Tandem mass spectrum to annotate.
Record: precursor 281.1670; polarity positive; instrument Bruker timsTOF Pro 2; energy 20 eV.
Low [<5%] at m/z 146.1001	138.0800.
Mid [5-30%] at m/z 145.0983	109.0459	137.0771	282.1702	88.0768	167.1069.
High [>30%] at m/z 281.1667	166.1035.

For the [M+H]+ case the neutral comes to 281.1670 - 1.0073 = 280.1597 Da.
A 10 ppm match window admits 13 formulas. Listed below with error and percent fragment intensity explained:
C12H22F2N2O3 -0.4 ppm, 20%
C15H21FN2O2 +3.6 ppm, 93%
C12H25FN2O2S -8.4 ppm, 20%
C8H18F2N8O +9.1 ppm, 83%
C15H21FN2O2 is favoured by the fragmentation data (+3.6 ppm; RDBE 6).
Top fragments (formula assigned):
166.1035 C10H13FN+, loss of C5H9NO2
145.0983 C6H13N2O2+, loss of C9H9F
137.0771 C9H10F+, loss of C6H12N2O2
109.0459 C7H6F+, loss of C8H16N2O2; fluorobenzyl
88.0768 C4H10NO+, loss of C11H12FNO
Substructures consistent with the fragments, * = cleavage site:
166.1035 *CNC(C)Cc1ccccc1F
145.0983 *NCC(=O)N1CCOCC1
137.0771 *C(C)Cc1ccccc1F
109.0459 *Cc1ccccc1F
The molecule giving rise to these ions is CC(Cc1ccccc1F)NCC(=O)N1CCOCC1 (C15H21FN2O2).
